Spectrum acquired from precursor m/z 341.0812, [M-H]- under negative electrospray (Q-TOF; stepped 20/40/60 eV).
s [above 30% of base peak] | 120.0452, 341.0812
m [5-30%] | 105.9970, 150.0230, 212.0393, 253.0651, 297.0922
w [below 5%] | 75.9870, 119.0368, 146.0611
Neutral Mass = 342.0886
Formula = C14H18N2O6S
Smiles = O=C(O)c1ccc(C(=O)NCCS(=O)(=O)N2CCOCC2)cc1
Name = 4-{[2-(morpholine-4-sulfonyl)ethyl]carbamoyl}benzoic acid
